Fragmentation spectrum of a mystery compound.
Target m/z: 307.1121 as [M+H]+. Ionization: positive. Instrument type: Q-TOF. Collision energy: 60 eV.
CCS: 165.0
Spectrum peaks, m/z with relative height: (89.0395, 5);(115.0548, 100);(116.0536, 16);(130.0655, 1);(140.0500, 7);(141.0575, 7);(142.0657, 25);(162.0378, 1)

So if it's [M+H]+, the molecule itself is 307.1121 - 1.0073 = 306.1048 Da.
formula_candidates=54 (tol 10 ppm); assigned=C15H18N2O3S; error=+3.3 ppm; rdbe=8
Reading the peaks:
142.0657 C10H8N+, loss of C5H11NO3S
140.0500 C10H6N+, loss of C5H13NO3S
Give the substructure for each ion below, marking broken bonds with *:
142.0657 *c1cccc2cc(C)cnc12
140.0500 *c1cccc2cc(C)cnc12
Our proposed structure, Cc1cnc2c(S(=O)(=O)NCC3CCCO3)cccc2c1, matches the formula C15H18N2O3S.
